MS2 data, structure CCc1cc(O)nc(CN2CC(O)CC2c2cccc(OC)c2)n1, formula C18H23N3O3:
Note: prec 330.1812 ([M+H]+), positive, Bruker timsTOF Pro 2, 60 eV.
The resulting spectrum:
98.060 (70, C5H8NO+), 115.055 (72, C9H7+), 125.071 (90, C6H9N2O+), 127.055 (40, C10H7+), 138.079 (55, C7H10N2O+), 144.057 (100, C8H6N3+), 174.092 (68, C11H12NO+)
Ion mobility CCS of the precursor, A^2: 177.3
